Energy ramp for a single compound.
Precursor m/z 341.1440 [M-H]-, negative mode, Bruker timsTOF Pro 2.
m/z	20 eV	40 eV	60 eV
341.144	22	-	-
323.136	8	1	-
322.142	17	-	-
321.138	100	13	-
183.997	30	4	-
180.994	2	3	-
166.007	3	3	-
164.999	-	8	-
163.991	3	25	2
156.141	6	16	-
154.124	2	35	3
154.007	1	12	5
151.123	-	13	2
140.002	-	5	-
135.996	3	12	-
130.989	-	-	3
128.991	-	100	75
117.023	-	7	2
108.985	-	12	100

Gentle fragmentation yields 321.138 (C17H22ClN2O2-) as the main ion, while stronger fragmentation makes 108.985 (C6H2Cl-) the main ion.
- Formula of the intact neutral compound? C17H24ClFN2O2
- Predicted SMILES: N1(C(=O)NCc2ccc(Cl)cc2F)CCCC(CO)(C(C)C)C1
- Which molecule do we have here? N-[(4-chloro-2-fluorophenyl)methyl]-3-(hydroxymethyl)-3-(propan-2-yl)piperidine-1-carboxamide
